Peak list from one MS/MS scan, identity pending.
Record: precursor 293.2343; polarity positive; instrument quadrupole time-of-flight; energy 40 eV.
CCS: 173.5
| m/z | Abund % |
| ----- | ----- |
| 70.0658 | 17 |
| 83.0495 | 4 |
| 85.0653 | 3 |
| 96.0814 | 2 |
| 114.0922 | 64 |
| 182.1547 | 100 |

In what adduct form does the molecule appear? [M+H]+. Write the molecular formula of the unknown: C16H28N4O. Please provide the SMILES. CCc1nnc(CN(CC2CCCO2)C2CCCC2)n1C.
